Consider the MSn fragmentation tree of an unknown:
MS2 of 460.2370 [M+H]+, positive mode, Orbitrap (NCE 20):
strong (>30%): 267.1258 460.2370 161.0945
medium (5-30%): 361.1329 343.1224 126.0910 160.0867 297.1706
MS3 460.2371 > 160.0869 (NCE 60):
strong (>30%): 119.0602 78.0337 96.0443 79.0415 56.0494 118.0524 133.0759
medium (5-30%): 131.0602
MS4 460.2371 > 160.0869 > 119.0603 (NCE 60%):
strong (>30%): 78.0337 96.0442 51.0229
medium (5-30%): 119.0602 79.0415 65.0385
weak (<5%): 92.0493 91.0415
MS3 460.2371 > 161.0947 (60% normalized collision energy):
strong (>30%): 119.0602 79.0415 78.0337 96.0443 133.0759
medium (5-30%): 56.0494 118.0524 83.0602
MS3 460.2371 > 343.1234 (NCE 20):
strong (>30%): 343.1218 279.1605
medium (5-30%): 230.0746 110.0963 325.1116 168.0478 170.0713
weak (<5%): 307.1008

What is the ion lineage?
C23H34N5O3S+ -(C14H24N2O3S)-> C9H10N3+ -(C2H3N)-> C7H7N2+
C23H34N5O3S+ -(C14H23N2O3S)-> C9H11N3+
C23H34N5O3S+ -(C6H15NO)-> C17H19N4O2S+
1. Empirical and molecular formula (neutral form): C23H33N5O3S
2. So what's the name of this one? 1-(PYRIDIN-2-YL)-4-{[1,2,5-TRIMETHYL-4-(4-METHYLPIPERIDINE-1-CARBONYL)-1H-PYRROL-3-YL]SULFONYL}PIPERAZINE
3. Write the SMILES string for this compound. Cc1c(C(=O)N2CCC(C)CC2)c(S(=O)(=O)N2CCN(c3ccccn3)CC2)c(C)n1C
